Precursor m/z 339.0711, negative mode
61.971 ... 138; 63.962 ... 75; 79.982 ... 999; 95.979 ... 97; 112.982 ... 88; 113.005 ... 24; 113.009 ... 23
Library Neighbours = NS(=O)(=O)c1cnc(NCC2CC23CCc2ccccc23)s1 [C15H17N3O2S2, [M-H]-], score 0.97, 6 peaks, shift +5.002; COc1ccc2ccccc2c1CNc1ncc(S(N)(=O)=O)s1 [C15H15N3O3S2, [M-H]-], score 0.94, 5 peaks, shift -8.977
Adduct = [M-H]-
Candidate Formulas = C12H16N6O2S2 (+2.2 ppm), C17H10F2N4O2 (+3.5 ppm), C14H14F2N4O2S (-6.4 ppm), C10H18Cl2N6O3 (-9.9 ppm); 103 CHNOPSFCl formulas within 10 ppm
Formula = C12H16N6O2S2
Smiles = NS(=O)(=O)c1cnc(NC2CCN(c3ncccn3)CC2)s1
Name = 2-{[1-(pyrimidin-2-yl)piperidin-4-yl]amino}-1,3-thiazole-5-sulfonamide
Instrument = Bruker timsTOF Pro 2
Collision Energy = 40 eV
Ccs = 182.8
